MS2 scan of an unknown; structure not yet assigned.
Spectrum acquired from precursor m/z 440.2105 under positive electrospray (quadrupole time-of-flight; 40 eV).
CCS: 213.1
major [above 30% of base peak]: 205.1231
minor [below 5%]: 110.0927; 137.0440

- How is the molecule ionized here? [M+H]+
- MolecularFormula: C22H33NO6S
- Assigned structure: CC(C)c1cc(C(C)C)cc(C(=O)OC(C)C(=O)N(CC)C2CCS(=O)(=O)C2)c1O
